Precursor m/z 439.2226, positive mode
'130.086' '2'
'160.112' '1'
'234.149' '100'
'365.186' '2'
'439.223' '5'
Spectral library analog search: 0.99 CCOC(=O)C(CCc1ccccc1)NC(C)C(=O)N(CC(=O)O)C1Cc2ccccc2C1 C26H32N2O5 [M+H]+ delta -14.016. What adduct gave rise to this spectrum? [M+H]+. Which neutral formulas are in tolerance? C25H30N2O5 (-0.3 ppm), C19H39N2O3PS2 (+3.1 ppm), C18H32F6N2OS (+3.1 ppm); 66 CHNOPSFCl formulas within 5 ppm. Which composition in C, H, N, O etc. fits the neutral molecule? C25H30N2O5. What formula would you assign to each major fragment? 234.149 C14H20NO2+. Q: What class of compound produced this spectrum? Organic acids and derivatives > Carboxylic acids and derivatives > Amino acids, peptides, and analogues. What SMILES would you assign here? CCOC(=O)C(CCc1ccccc1)NC(C)C(=O)N1Cc2ccccc2CC1C(=O)O. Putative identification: quinapril. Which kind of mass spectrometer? Orbitrap ID-X. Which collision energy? 20% (normalized).
